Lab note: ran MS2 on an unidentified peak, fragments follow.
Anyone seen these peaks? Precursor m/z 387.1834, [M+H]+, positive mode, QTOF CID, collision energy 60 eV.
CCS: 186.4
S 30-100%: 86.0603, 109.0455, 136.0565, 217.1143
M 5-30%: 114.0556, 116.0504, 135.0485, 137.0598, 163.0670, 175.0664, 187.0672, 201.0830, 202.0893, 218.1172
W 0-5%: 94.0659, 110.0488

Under [M+H]+, neutral M equals 387.1834 - 1.0073 = 386.1761 Da.
formula_candidates=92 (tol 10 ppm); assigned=C20H23FN4O3; error=+1.8 ppm; rdbe=11
Major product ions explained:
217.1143 C13H14FN2+, loss of C7H10N2O3
201.0830 C12H10FN2+, loss of C8H14N2O3
187.0672 C11H8FN2+, loss of C9H16N2O3
163.0670 C9H8FN2+, loss of C11H16N2O3
114.0556 C5H8NO2+, loss of C15H16FN3O
109.0455 C7H6F+, loss of C13H18N4O3; fluorobenzyl
86.0603 C4H8NO+, loss of C16H16FN3O2
Explained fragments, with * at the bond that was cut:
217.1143 *C(c1nccn1-c1ccc(F)cc1)C(*)(C)C
163.0670 *c1nccn1-c1ccc(F)cc1
114.0556 *CN1CCOCC1=O
All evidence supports C20H23FN4O3 with the connectivity CC1(C)CN(C(=O)CN2CCOCC2=O)C1c1nccn1-c1ccc(F)cc1.
